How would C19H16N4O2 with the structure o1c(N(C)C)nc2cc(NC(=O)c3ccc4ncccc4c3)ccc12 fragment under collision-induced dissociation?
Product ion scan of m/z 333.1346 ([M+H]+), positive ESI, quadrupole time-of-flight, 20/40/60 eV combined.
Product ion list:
{"mz_array": [333.135, 204.078, 177.091, 164.060, 163.051, 161.071, 156.045, 134.048, 129.057, 128.050, 102.047], "intensity_array": [100, 8, 10, 3, 3, 2, 44, 6, 34, 38, 3]}
Ion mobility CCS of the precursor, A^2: 266.3
